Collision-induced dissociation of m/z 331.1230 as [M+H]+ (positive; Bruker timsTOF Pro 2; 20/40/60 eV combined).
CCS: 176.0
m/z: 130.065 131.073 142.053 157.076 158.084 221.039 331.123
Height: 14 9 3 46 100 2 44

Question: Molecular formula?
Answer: C16H18N4O2S
Question: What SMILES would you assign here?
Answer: Cc1nn(C)c(C)c1S(=O)(=O)Nc1ccc(C)c2ncccc12
